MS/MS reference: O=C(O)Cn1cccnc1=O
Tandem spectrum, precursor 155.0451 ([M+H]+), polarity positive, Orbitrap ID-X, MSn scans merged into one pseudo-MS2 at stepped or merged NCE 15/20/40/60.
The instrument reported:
155.0451	999	C6H7N2O3+
109.0395	513	C5H5N2O+
54.0337	260
137.0345	158	C6H5N2O2+
69.0081	116
97.0395	112	C4H5N2O+
82.0285	105
56.0129	47
